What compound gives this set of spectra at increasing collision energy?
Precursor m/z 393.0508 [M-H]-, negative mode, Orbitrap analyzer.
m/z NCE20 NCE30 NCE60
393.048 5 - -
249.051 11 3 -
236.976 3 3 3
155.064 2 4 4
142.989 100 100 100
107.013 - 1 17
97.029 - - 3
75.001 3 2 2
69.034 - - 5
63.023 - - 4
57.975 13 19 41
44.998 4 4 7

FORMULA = C18H19ClN2O2S2
SMILES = CC1(C)CC2(CC(c3cccs3)c3cc(Cl)c(O)cc3O2)NC(=S)N1
